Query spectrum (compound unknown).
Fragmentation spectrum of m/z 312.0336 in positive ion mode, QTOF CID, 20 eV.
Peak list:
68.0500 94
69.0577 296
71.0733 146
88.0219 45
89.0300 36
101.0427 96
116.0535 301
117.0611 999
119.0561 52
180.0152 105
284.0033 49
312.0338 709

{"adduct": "[M+H]+", "formula": "C11H12F3NO2S2", "smiles": "O=S(=O)(c1cc(F)c(F)cc1F)N1CCCSCC1"}
